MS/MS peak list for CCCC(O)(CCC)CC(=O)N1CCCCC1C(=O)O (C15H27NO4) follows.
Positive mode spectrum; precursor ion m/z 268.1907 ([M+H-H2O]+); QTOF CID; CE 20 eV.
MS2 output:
strong (>30%): 268.1911 [C15H26NO3+] 130.0870 [C6H12NO2+]
medium (5-30%): 128.0712 [C6H10NO2+] 111.1175 [C8H15+] 84.0809 [C5H10N+]
weak (<5%): 222.1850 [C14H24NO+] 139.1118 [C9H15O+] 97.1017 [C7H13+] 69.0702 [C5H9+]
